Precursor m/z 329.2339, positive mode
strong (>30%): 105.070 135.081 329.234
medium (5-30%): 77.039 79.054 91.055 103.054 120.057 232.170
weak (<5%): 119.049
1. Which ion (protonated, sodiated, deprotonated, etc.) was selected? [M+H]+
2. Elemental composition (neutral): C19H28N4O
3. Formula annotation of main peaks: 135.081 C9H11O+; 105.070 C8H9+; 103.054 C8H7+
4. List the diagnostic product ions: 91.055 = benzyl/tropylium; 77.039 = phenyl
5. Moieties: methoxy, tertiary amine, benzene ring, piperidine
6. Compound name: 3-[(3,5-dimethyl-1H-1,2,4-triazol-1-yl)methyl]-1-[2-(4-methoxyphenyl)ethyl]piperidine
7. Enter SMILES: COc1ccc(CCN2CCCC(Cn3nc(C)nc3C)C2)cc1
8. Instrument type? Bruker timsTOF Pro 2
9. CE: 20/40/60 eV combined
10. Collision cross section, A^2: 180.1
